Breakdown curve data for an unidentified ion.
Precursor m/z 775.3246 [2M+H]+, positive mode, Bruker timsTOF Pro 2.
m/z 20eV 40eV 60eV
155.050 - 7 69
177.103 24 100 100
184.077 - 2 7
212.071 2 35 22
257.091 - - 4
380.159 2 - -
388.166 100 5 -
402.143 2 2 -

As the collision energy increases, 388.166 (C23H22N3O3+) gives way to 177.103 (C10H13N2O+) as the dominant ion.
FORMULA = C23H21N3O3
SMILES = O=C(CNC(=O)c1ccc2ccccc2c1)Nc1cccc(N2CCCC2=O)c1
